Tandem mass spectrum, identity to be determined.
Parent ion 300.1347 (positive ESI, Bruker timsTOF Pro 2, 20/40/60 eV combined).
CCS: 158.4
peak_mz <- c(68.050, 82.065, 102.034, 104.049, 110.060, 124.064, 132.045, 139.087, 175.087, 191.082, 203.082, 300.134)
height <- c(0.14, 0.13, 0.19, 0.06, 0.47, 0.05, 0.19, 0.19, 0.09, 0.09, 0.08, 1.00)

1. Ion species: [M+H]+
2. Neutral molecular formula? C16H17N3O3
3. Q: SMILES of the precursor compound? Cc1noc(C)c1CN(C)C(=O)COc1cccc(C#N)c1
4. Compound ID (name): 2-(3-cyanophenoxy)-N-[(3,5-dimethyl-1,2-oxazol-4-yl)methyl]-N-methylacetamide
